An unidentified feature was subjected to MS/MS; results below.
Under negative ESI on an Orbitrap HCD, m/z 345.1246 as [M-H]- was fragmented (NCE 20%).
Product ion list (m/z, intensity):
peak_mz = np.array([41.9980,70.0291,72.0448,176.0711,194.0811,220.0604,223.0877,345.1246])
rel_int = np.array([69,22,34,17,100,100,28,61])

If [M-H]- is correct, the neutral compound is 345.1246 + 1.0073 = 346.1319 Da.
Formula: C18H19FN2O4, -2.9 ppm, RDBE 10 (one of 39 candidates at 5 ppm).
Fragments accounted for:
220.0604 C11H10NO4-, loss of C7H8FN
194.0811 C10H12NO3-, loss of C8H6FNO
176.0711 C10H10NO2-, loss of C8H8FNO2
72.0448 C3H6NO-, loss of C15H12FNO3
70.0291 C3H4NO-, loss of C15H14FNO3
41.9980 CNO-, loss of C17H18FNO3; cyanate
Substructures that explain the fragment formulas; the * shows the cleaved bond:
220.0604 *C(=O)NCC(C)(O)c1ccc2c(c1)OCO2
194.0811 *NCC(C)(O)c1ccc2c(c1)OCO2
176.0711 *NCC(*)(C)c1ccc2c(c1)OCO2
72.0448 *NCC(*)(C)O
Solution: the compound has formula C18H19FN2O4 and SMILES CC(O)(CNC(=O)NCc1ccc(F)cc1)c1ccc2c(c1)OCO2.
